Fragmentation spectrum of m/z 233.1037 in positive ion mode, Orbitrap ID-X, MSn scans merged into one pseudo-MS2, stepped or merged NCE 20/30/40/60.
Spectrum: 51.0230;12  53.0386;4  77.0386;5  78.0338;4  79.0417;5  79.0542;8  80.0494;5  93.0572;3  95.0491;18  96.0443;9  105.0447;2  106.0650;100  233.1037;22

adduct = [M+H]+
formula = C11H12N4O2
name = Panidazole
smiles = Cc1ncc([N+](=O)[O-])n1CCc1ccncc1
